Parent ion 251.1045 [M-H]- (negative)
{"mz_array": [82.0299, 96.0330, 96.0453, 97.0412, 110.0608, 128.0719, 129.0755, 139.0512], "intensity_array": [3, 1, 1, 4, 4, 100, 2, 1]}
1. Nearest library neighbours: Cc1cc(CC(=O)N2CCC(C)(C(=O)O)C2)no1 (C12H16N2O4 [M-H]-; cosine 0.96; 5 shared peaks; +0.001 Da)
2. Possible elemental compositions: C13H12N6 (-2.3 ppm), C12H16N2O4 (+3.1 ppm), C10H21O5P (-3.5 ppm), C10H21FN2S2 (-4.9 ppm); 14 CHNOPSFCl formulas within 10 ppm
3. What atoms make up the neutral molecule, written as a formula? C12H16N2O4
4. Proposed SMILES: Cc1cc(CC(=O)NC2CCC(C(=O)O)C2)no1
5. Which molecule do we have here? (1R,3S)-3-[2-(5-methyl-1,2-oxazol-3-yl)acetamido]cyclopentane-1-carboxylic acid
6. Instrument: Bruker timsTOF Pro 2
7. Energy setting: 40 eV
